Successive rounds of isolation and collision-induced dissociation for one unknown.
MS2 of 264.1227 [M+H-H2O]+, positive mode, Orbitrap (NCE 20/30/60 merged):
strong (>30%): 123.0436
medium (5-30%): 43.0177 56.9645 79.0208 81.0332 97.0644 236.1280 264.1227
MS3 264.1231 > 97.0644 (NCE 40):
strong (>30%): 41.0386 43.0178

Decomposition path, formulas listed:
C14H18NO4+ -(C8H9NO3)-> C6H9O+
FORMULA	C14H19NO5
SMILES	O=C(O)C1(CNC(=O)c2cc(C)oc2C)CCOCC1
